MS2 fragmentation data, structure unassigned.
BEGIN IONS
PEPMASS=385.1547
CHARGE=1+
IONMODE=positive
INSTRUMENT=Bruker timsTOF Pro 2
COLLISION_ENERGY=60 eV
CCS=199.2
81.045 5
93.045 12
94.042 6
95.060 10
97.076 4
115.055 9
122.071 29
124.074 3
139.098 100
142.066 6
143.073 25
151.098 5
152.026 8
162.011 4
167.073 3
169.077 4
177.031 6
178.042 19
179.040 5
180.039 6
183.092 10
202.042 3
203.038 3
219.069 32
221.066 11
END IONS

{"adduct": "[M+H]+", "formula": "C19H21ClN6O", "smiles": "Cc1nn(-c2ccc(Cl)cc2)c(C)c1CC(=O)Nc1nccc(N(C)C)n1", "name": "2-[1-(4-chlorophenyl)-3,5-dimethyl-1H-pyrazol-4-yl]-N-[4-(dimethylamino)pyrimidin-2-yl]acetamide"}
